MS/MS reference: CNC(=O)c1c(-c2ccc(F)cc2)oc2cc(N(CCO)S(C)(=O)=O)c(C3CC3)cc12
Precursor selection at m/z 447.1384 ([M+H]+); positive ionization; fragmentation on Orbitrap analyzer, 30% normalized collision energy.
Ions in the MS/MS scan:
• 337.135	100 C20H18FN2O2+
• 271.077	96
• 314.119	92
• 340.098	76
• 368.154	74 C21H24N2O2S+
• 323.119	18 C19H16FN2O2+
• 298.088	14
• 306.093	12 C19H13FNO2+
